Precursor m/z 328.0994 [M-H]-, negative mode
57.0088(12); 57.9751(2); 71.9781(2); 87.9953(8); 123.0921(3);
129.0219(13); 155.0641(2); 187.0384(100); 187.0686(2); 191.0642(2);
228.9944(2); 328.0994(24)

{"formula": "C13H20ClN5OS", "precursor_ion": "C13H19ClN5OS-", "smiles": "Cc1nn(C)c(C(=O)NNC(=S)NC2CCCCC2)c1Cl", "name": "2-[(4-chloro-1,3-dimethyl-1H-pyrazol-5-yl)carbonyl]-N-cyclohexylhydrazinecarbothioamide", "instrument": "Orbitrap ID-X", "collision_energy": "merged NCE 20/30/60"}
